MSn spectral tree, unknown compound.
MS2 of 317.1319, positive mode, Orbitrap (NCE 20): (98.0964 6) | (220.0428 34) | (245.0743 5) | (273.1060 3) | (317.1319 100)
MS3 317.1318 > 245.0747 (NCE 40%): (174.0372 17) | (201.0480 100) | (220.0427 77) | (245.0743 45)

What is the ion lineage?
C17H21N2O2S+ -(C4H8O)-> C13H13N2OS+
Question: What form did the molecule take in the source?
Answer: [M+H]+
Question: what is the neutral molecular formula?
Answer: C17H20N2O2S
Question: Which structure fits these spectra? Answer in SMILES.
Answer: Cc1ccccc1-c1nc(C(=O)N2CCOCC(C)C2)cs1
